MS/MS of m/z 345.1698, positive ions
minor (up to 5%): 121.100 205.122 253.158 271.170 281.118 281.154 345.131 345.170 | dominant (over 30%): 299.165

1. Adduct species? [M+H]+
2. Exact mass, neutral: 344.1624
3. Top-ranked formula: C20H24O5
4. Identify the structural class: Delta valerolactones
5. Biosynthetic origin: Terpenoids; Diterpenoids; Halimane diterpenoids
6. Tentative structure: CC1CCC2(C)C3(C)CCC2(OC3=O)C12CC(c1ccoc1)OC2=O
7. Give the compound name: Isochiliolide lactone
8. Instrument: Orbitrap ID-X
9. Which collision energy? 15% (normalized)
